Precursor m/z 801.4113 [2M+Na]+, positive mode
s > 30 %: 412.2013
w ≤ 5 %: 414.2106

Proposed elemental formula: C21H28FN3O3. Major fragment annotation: 412.2013 C21H28FN3NaO3+. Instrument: Bruker timsTOF Pro 2. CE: 60 eV. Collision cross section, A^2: 273.4.
